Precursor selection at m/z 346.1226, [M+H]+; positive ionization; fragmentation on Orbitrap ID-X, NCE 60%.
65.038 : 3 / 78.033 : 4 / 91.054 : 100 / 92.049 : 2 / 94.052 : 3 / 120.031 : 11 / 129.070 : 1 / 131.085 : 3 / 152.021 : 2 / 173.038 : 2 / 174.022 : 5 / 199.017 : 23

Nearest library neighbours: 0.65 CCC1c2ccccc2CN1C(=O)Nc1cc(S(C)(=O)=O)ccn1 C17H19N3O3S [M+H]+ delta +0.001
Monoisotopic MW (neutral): 345.1147
Which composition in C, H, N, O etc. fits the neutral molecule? C17H19N3O3S
SMILES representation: CC1(c2ccccc2)CN(C(=O)Nc2ccc(S(C)(=O)=O)cn2)C1
